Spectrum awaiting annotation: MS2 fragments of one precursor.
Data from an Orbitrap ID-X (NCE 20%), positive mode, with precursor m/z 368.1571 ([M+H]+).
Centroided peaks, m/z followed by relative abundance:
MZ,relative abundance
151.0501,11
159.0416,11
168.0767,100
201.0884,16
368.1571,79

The [M+H]+ assignment implies a neutral mass of 368.1571 - 1.0073 = 367.1498 Da.
37 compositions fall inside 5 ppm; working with C18H20F3N3O2 (-2.6 ppm; RDBE 9).
Breaking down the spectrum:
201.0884 C11H12F3+, loss of C7H9N3O2
168.0767 C7H10N3O2+, loss of C11H11F3
159.0416 C8H6F3+, loss of C10H15N3O2
151.0501 C7H7N2O2+, loss of C11H14F3N
Compound: CC(C)C(NC(=O)c1cnn2c1OCCC2)c1cccc(C(F)(F)F)c1; Formula: C18H20F3N3O2
